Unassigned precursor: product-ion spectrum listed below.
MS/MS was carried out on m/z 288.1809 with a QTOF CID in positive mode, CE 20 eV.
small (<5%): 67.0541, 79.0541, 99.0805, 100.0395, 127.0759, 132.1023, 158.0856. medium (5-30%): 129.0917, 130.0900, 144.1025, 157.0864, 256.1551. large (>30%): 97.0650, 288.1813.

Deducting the [M+H]+ adduct from the precursor gives 288.1809 - 1.0073 = 287.1736 Da.
Accurate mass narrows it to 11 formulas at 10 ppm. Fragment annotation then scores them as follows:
C14H25NO5 +1.2 ppm, 96%
C15H26FNOS +6.0 ppm, 68%
C12H22FN5O2 -7.4 ppm, 77%
C13H26N3O2P -9.2 ppm, 75%
best_formula=C14H25NO5 ppm_error=+1.2 rdbe=3
MS2 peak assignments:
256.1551 C13H22NO4+, loss of methanol (CH4O)
157.0864 C8H13O3+, loss of C6H13NO2
144.1025 C7H14NO2+, loss of C7H12O3
129.0917 C7H13O2+, loss of C7H13NO3
97.0650 C6H9O+, loss of C8H17NO4
The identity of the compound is COCC1(C(=O)N2CC(OC)C(OC)C2)CCOCC1, formula C14H25NO5.
